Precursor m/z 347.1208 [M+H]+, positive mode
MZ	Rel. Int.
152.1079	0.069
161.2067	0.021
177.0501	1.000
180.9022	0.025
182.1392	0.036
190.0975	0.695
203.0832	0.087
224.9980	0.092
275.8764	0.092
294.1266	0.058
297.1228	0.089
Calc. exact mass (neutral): 346.1129
Which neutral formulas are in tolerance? C18H16F2N2O3 (+1.8 ppm), C14H20F5O2P (+4.1 ppm), C12H18F4N2O5 (-4.8 ppm), C13H25ClFO5P (+6.7 ppm), C16H24ClO4P (+10.0 ppm); 90 CHNOPSFCl formulas within 10 ppm
Give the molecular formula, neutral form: C18H16F2N2O3
Precursor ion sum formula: C18H17F2N2O3+
Present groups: amide, lactam, benzene ring, aryl fluoride
Annotated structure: O=C1CCN(C(=O)c2ccc(Oc3ccc(F)c(F)c3)cc2)CCN1
Instrument: Bruker timsTOF Pro 2
Energy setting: 20/40/60 eV combined
CCS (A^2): 204.7
